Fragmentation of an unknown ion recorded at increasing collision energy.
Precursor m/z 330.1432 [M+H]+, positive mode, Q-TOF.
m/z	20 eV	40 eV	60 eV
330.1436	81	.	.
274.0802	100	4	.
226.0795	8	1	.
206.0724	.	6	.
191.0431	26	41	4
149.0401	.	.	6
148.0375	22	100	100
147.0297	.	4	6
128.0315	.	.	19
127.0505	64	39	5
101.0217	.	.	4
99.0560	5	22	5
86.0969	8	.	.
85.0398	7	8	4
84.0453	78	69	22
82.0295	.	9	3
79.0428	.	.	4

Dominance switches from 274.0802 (C11H11F3N3O2+) to 148.0375 (C6H5F3N+) across the collision energy range.
Q: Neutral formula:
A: C15H18F3N3O2
Q: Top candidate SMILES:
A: CC(C)(C)N1CC(NC(=O)c2ccncc2C(F)(F)F)CC1=O
